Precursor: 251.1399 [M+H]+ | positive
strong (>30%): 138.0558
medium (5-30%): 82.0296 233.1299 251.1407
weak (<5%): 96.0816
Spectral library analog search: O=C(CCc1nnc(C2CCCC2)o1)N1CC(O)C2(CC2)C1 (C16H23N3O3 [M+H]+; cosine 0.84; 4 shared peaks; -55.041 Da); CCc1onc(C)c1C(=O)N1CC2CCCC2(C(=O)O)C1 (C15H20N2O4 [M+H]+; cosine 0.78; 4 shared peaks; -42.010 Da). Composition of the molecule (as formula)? C13H18N2O3. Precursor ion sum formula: C13H19N2O3+. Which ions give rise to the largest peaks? 233.1299 C13H17N2O2+, 138.0558 C7H8NO2+, 82.0296 C4H4NO+. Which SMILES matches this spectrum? CCc1onc(C)c1C(=O)N1CC(O)C2(CC2)C1. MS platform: Bruker timsTOF Pro 2. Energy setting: 20 eV. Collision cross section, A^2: 157.0.
